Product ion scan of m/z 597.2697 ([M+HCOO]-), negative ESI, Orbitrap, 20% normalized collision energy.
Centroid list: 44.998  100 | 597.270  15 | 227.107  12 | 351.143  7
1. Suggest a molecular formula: C32H40O8
2. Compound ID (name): Handelin
3. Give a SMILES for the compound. C=C1C(=O)OC2C1CCC(C)(O)C13C=CC(C)(C21)C1(C3)C(=O)OC2C3C(C)=CCC3C(C)(O)CC(OC(C)=O)C21
